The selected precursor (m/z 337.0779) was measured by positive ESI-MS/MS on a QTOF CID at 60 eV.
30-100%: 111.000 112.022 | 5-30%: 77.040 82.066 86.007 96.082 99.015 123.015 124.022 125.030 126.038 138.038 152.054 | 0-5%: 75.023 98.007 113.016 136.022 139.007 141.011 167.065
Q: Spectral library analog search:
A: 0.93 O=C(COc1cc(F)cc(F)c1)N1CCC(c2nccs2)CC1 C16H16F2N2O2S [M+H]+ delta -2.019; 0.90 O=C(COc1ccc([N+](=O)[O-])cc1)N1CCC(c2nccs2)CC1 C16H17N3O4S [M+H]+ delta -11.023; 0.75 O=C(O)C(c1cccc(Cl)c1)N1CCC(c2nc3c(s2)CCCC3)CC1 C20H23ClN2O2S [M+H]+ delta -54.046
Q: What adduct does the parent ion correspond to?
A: [M+H]+
Q: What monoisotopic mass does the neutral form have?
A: 336.0699
Q: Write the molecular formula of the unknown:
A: C16H17ClN2O2S
Q: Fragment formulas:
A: 138.038 C7H8NS+, 126.038 C6H8NS+, 125.030 C6H7NS+, 112.022 C5H6NS+, 111.000 C6H4Cl+
Q: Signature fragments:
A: 77.040 = phenyl
Q: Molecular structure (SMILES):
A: O=C(COc1ccc(Cl)cc1)N1CCC(c2nccs2)CC1
